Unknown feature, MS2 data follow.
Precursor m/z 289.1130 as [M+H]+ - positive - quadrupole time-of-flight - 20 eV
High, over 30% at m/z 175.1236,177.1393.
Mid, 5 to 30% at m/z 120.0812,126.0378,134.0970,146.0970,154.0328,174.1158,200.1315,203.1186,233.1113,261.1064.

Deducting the [M+H]+ adduct from the precursor gives 289.1130 - 1.0073 = 288.1057 Da.
Entry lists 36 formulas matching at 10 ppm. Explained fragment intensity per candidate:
C12H21N2O2PS -1.4 ppm, 87%
C14H16N4OS +4.3 ppm, 100%
C12H18FN2O3P +6.3 ppm, 85%
C14H16N4OS accounts for the largest share of fragment intensity and is selected (+4.3 ppm, RDBE 9).
Explained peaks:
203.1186 C12H15N2O+, loss of C2H2N2S
177.1393 C11H17N2+, loss of C3N2OS
175.1236 C11H15N2+, loss of C3H2N2OS
174.1158 C11H14N2+, loss of C3H3N2OS
146.0970 C10H12N+, loss of C4H5N3OS
134.0970 C9H12N+, loss of C5H5N3OS
120.0812 C8H10N+, loss of C6H7N3OS
Fragment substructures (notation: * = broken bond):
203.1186 *C(=O)N1CCN(c2ccccc2C)CC1
177.1393 *N1CCN(c2ccccc2C)CC1
175.1236 *N1CCN(c2ccccc2C)CC1
174.1158 *N1CCN(c2ccccc2C)CC1
Confirmed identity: 1-(2-methylphenyl)-4-(1,2,3-thiadiazole-5-carbonyl)piperazine, C14H16N4OS, c1(C(=O)N2CCN(c3ccccc3C)CC2)cnns1
A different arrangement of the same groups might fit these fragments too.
